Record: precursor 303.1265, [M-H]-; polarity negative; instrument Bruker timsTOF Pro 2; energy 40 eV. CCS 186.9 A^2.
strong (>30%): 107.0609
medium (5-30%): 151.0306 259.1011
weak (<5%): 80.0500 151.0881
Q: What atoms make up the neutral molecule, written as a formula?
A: C15H17FN4O2
Q: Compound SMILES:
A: CC1Cc2c(C(=O)NCc3ccc(F)cn3)n[nH]c2C(C)O1
